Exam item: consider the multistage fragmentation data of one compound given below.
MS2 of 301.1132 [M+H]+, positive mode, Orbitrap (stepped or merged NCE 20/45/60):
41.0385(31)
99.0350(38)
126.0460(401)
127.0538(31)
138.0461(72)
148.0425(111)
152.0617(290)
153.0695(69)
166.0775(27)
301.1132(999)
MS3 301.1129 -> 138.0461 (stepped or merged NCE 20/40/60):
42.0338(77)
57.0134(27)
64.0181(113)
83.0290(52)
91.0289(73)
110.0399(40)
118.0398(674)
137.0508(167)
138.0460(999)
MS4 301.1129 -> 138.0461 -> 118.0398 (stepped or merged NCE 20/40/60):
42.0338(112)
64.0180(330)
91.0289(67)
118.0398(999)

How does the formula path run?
C12H18FN4O2S+ -(C6H13NO2S)-> C6H5FN3+ -(FH)-> C6H4N3+
Composition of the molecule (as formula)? C12H17FN4O2S
Report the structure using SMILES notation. O=S(=O)(C1CC1)N(C)CC1CN(c2ncncc2F)C1
